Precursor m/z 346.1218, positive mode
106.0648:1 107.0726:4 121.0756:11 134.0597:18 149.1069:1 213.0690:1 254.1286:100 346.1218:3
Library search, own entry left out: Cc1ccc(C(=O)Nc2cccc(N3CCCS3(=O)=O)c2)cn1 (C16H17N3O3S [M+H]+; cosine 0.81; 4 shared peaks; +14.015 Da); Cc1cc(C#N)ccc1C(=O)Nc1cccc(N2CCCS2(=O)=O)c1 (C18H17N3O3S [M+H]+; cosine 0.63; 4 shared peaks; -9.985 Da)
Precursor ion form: [M+H]+
Based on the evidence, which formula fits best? C17H19N3O3S
Exercise: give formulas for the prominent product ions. 254.1286 C15H16N3O+, 134.0597 C8H8NO+, 121.0756 C7H9N2+, 107.0726 C7H9N+
Can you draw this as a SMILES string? Cc1ccc(CC(=O)Nc2cccc(N3CCCS3(=O)=O)c2)cn1
Instrument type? Orbitrap ID-X
Collision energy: NCE 45
